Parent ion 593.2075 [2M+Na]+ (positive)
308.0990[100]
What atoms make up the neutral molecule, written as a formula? C13H14F3N3O
Instrument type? Bruker timsTOF Pro 2
CE: 20 eV
Collision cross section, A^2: 268.0
